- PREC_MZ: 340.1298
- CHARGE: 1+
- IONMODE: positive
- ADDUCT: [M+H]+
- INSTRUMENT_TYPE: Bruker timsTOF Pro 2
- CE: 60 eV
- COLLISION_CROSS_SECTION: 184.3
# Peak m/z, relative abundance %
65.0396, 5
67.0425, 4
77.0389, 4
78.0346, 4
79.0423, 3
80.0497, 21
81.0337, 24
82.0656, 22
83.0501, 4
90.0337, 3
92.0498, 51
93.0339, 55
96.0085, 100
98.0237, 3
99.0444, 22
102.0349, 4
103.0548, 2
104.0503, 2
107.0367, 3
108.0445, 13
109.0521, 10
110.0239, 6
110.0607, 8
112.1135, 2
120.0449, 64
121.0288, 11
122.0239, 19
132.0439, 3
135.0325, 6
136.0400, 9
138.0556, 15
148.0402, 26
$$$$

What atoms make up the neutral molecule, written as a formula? C18H17N3O4. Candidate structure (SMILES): N#Cc1ccc(OC2CN(C(=O)c3ncoc3C3CCCO3)C2)cc1.
